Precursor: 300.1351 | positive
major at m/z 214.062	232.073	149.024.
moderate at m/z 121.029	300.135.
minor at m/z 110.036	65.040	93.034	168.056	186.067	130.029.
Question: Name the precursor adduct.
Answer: [M+H]+
Question: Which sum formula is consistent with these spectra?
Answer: C16H17N3O3
Question: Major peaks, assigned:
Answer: 232.073 C11H10N3O3+, 214.062 C11H8N3O2+, 149.024 C8H5O3+, 121.029 C7H5O2+
Question: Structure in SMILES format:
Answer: C1(Cn2nccc2NC(=O)c2cccc(C(=O)O)c2)CCC1
Question: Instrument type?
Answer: Bruker timsTOF Pro 2
Question: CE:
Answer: stepped 20/40/60 eV
Question: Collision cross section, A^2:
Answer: 174.9
